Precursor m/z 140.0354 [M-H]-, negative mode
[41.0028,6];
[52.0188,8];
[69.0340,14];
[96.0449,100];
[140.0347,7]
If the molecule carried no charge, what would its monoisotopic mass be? 141.0426
Which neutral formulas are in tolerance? C6H7NO3 (+0.6 ppm), C4H9F2NS (+2.1 ppm)
What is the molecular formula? C6H7NO3
Which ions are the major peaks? 96.0449 C5H6NO-; 52.0188 C3H2N-
Groups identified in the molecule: carboxylic acid
Structural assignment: C(C)c1ncoc1C(=O)O
Substance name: 4-ETHYL-1,3-OXAZOLE-5-CARBOXYLIC ACID
MS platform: Orbitrap ID-X
Energy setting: NCE 15/20/60 merged
